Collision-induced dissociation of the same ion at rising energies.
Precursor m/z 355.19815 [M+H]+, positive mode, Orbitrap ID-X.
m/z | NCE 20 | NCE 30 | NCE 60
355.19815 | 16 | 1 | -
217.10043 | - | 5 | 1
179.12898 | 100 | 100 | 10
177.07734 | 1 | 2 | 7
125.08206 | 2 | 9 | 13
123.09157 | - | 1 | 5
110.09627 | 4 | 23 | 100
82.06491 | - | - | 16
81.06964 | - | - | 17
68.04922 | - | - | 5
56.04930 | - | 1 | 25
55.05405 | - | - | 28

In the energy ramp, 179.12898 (C9H15N4+) starts as the base peak and 110.09627 (C7H12N+) ends as it.
fragments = 179.12898 C9H15N4+, 125.08206 C5H9N4+, 110.09627 C7H12N+, 82.06491 C5H8N+, 81.06964 C6H9+, 56.04930 C3H6N+, 55.05405 C4H7+
formula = C17H22N8O
smiles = C1CC(Oc2ncc(-c3cnn(C)c3)cn2)CCN1CCn1nccn1
